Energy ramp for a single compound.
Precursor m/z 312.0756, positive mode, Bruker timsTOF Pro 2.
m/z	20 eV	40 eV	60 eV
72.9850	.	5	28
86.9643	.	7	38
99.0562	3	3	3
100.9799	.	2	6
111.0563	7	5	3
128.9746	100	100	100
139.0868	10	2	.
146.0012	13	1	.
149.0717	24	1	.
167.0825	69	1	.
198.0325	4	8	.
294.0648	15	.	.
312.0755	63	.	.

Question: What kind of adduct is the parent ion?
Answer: [M+H]+
Question: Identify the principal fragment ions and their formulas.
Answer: 294.0648 C13H13ClN3O3+, 167.0825 C8H11N2O2+, 149.0717 C8H9N2O+, 146.0012 C5H5ClNO2+, 128.9746 C5H2ClO2+, 72.9850 C3H2Cl+
Question: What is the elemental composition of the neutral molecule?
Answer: C13H14ClN3O4
Question: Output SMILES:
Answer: Cn1cc(OC2COCC2NC(=O)c2ccoc2Cl)cn1
Question: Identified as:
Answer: 2-chloro-N-[(3S,4S)-4-[(1-methyl-1H-pyrazol-4-yl)oxy]oxolan-3-yl]furan-3-carboxamide
